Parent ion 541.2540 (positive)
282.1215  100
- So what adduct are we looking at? [2M+Na]+
- Anyone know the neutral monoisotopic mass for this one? 259.1321
- Which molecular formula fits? C14H17N3O2
- Fragmentation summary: 282.1215 C14H17N3NaO2+
- Instrument: Bruker timsTOF Pro 2
- CE: 40 eV
- Collision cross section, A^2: 239.5
